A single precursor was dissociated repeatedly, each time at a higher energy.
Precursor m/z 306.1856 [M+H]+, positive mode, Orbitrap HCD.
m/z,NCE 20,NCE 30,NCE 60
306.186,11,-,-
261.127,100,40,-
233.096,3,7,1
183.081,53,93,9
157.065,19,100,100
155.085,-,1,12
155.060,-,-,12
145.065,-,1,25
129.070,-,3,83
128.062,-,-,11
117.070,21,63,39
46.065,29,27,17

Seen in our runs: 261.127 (C19H17O+) tops the low-energy scan, 157.065 (C11H9O+) tops the high-energy scan.
What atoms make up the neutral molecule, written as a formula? C21H23NO. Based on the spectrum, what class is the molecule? Naphthalenes. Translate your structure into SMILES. CN(C)C(CCOc1cccc2ccccc12)c1ccccc1. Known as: Dapoxetine.
